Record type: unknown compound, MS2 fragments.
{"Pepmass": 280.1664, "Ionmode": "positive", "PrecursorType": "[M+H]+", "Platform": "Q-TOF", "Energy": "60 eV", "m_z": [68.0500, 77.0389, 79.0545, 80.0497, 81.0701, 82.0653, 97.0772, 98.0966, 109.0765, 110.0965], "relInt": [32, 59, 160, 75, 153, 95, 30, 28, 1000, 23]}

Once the [M+H]+ adduct is accounted for, M = 280.1664 - 1.0073 = 279.1591 Da.
Mass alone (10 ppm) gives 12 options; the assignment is C14H21N3O3, error +3.0 ppm, RDBE 6.
Reading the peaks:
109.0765 C6H9N2+, loss of C8H13NO3
82.0653 C5H8N+, loss of C9H14N2O3
81.0701 C6H9+, loss of C8H13N3O3
80.0497 C5H6N+, loss of C9H16N2O3
79.0545 C6H7+, loss of C8H15N3O3
77.0389 C6H5+, loss of C8H17N3O3
68.0500 C4H6N+, loss of C10H16N2O3
These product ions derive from Cc1cc(C)n(CC(=O)NC2(C(=O)O)CCCCC2)n1, molecular formula C14H21N3O3.
